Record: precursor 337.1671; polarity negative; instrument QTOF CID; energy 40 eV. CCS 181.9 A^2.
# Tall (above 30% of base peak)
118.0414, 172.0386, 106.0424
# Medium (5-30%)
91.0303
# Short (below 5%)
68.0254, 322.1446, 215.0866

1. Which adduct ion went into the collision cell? [M-H]-
2. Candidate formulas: C19H22N4O2 (+0.3 ppm), C9H20F2N10O2 (+1.5 ppm), C13H27ClN4O4 (+6.8 ppm), C11H27ClN8S (-7.1 ppm); 36 CHNOPSFCl formulas within 10 ppm
3. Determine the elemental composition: C19H22N4O2
4. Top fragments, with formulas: 118.0414 C6H4N3-
5. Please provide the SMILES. COc1ccc(CC(=O)NC(c2nnc3ccccn23)C(C)C)cc1
